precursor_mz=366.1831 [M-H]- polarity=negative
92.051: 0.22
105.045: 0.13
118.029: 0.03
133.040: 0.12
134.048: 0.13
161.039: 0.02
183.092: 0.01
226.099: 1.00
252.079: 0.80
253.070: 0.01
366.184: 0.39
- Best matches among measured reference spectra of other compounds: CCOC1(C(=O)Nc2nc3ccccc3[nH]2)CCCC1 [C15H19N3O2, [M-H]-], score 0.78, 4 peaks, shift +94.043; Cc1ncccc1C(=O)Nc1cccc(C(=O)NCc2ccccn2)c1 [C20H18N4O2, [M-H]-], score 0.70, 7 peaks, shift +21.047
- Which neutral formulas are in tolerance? C14H25N9OS (+0.3 ppm), C21H25N3O3 (+2.1 ppm), C13H26F5N3O3 (+2.6 ppm), C21H25F4N (-5.3 ppm); 49 CHNOPSFCl formulas within 10 ppm
- Candidate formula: C21H25N3O3
- Which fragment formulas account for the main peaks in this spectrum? 252.079 C14H10N3O2-, 226.099 C13H12N3O-, 134.048 C7H6N2O-, 105.045 C6H5N2-, 92.051 C6H6N-
- Which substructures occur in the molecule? amide; benzene ring; pyridine
- Identify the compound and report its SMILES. O=C(CCC1CCCCO1)Nc1ccc(C(=O)NCc2ccncc2)cc1
- MS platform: Bruker timsTOF Pro 2
- CE: 40 eV
- Collision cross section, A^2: 206.4
